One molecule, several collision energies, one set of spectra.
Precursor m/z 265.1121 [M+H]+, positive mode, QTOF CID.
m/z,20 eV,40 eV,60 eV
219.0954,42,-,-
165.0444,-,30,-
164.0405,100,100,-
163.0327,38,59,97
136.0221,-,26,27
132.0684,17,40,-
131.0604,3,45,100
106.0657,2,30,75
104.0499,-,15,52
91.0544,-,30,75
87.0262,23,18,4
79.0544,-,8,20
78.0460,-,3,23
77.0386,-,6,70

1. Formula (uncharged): C12H16N4OS
2. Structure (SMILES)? Cc1ccc(-n2nnnc2SCC(C)(C)O)cc1
